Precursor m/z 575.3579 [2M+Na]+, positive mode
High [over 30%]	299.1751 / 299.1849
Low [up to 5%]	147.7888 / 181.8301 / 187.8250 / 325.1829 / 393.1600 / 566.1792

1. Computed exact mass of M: 276.1838
2. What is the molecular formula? C16H24N2O2
3. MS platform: Bruker timsTOF Pro 2
4. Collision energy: 40 eV
5. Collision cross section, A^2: 254.0
